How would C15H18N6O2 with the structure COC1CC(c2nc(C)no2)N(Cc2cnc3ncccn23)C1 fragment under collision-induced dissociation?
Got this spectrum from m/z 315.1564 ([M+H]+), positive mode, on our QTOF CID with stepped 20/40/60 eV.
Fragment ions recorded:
132.0560 100
120.0558 17
315.1572 17
196.1087 9
69.0448 7
79.0292 6
134.0700 3
155.0820 3
80.0495 3
123.0555 3
